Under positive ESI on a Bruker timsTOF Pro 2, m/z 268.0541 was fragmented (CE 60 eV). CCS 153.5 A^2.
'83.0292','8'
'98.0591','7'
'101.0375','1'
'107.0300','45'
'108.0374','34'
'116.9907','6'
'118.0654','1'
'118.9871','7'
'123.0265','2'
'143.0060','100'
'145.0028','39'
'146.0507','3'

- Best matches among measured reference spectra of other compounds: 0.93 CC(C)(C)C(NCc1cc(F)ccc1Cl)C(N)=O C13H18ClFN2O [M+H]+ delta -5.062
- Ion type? [M+H-H2O]+
- Mass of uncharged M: 285.0568
- What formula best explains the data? C13H13ClFNO3
- IHD? 7
- Assigned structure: Clc1cc(F)ccc1CC(=O)NC1CC(C(=O)O)C1
